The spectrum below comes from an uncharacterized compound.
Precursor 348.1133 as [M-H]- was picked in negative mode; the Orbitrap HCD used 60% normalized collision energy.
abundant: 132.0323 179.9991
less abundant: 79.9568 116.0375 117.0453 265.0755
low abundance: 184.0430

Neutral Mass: 349.1209
Precursor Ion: C15H18N5O3S-
Fragments: 265.0755 C11H13N4O2S-, 117.0453 C7H5N2-, 116.0375 C7H4N2-, 79.9568 O3S-
Formula: C15H19N5O3S
Rdbe: 9
Groups: sulfonamide, urea, pyridine, piperazine
Smiles: C=CCNC(=O)N1CCN(S(=O)(=O)c2c[nH]c3ncccc23)CC1
